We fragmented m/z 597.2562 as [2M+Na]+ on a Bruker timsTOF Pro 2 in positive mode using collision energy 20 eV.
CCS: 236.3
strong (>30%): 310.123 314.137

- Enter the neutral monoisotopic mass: 287.1333
- Molecular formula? C14H19F2NO3
